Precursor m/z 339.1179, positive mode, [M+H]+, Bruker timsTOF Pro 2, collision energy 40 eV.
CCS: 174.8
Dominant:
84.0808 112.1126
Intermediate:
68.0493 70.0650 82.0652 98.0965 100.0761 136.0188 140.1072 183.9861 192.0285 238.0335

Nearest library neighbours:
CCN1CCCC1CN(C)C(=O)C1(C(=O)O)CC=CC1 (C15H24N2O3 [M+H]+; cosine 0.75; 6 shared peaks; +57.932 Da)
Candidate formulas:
C10H19ClN6O5 (+0.2 ppm), C16H19FN2O3S (+1.7 ppm), C11H14F4N6O2 (-2.4 ppm), C18H20ClFO3 (+6.3 ppm); 81 CHNOPSFCl formulas within 10 ppm
So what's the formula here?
C16H19FN2O3S
Annotate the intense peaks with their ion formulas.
238.0335 C11H9FNO2S+; 112.1126 C7H14N+; 100.0761 C5H10NO+; 84.0808 C5H10N+; 82.0652 C5H8N+
Translate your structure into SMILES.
N#Cc1cc(F)ccc1S(=O)(=O)N1CCC(OC2CCC2)CC1
